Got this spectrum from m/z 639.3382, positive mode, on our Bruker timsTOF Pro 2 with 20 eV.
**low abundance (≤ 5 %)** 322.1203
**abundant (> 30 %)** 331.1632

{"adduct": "[2M+Na]+", "formula": "C16H24N2O4", "fragments": "331.1632 C16H24N2NaO4+"}
